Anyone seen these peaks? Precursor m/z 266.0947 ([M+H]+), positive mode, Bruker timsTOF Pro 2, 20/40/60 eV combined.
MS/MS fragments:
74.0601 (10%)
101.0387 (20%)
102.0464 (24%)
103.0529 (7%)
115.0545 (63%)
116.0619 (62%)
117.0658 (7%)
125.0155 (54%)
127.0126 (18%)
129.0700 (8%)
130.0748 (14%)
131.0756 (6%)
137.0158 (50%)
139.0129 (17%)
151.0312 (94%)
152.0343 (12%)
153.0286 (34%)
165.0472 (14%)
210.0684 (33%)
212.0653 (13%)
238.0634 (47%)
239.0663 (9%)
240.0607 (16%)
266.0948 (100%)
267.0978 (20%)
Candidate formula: C14H16ClNO2
Structure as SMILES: O=C(N1CC(O)C1)C1(c2ccc(Cl)cc2)CCC1
